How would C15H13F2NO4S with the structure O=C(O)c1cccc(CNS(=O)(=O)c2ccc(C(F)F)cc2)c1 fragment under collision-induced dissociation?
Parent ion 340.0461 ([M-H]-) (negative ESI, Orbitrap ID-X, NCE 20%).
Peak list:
61.988=162 / 63.962=81 / 159.023=88 / 205.001=47 / 296.056=175 / 340.046=1000
